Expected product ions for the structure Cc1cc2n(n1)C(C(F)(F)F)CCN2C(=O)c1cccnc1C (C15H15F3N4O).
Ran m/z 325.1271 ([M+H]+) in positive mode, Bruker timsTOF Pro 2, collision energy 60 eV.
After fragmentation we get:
92.0498 100
110.0715 35
120.0448 15
65.0392 6
206.0908 3
